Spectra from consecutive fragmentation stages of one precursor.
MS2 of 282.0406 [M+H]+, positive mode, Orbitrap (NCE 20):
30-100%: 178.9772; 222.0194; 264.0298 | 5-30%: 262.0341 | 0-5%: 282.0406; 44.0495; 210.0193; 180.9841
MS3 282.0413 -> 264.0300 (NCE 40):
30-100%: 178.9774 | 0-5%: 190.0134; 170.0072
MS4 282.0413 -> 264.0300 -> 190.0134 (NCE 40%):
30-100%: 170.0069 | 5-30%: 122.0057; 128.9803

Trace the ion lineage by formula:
C10H11F3NO3S+ -(H2O)-> C10H9F3NO2S+ -(C3H3FO)-> C7H6F2NOS+
Molecular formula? C10H10F3NO3S
Predicted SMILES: CN(CCC(=O)O)C(=O)c1ccsc1C(F)(F)F
